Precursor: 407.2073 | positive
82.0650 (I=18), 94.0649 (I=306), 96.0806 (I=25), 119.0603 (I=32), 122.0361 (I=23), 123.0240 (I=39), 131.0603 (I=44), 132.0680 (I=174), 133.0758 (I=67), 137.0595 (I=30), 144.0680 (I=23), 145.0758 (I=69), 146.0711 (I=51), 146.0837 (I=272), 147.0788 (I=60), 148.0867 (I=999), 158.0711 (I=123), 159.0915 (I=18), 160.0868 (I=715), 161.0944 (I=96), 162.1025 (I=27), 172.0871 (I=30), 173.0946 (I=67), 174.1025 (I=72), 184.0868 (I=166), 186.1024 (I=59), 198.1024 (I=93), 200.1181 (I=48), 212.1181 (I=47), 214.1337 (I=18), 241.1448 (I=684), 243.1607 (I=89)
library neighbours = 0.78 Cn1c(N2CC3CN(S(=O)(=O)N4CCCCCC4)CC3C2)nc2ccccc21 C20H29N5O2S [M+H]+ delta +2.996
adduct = [M+H]+
neutral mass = 406.2005
candidate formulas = C17H33F3O5S (-0.1 ppm), C23H26N4O3 (-1.2 ppm), C20H35FO3S2 (-2.8 ppm); 49 CHNOPSFCl formulas within 5 ppm
formula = C23H26N4O3
fragments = 241.1448 C14H17N4+, 160.0868 C9H10N3+, 148.0867 C8H10N3+, 132.0680 C8H8N2+, 94.0649 C6H8N+
groups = amide; methoxy; benzene ring; pyrrolidine; imidazole
smiles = COc1ccccc1OCC(=O)N1CC2CN(c3nc4ccccc4n3C)CC2C1
instrument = Orbitrap ID-X
collision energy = NCE 60
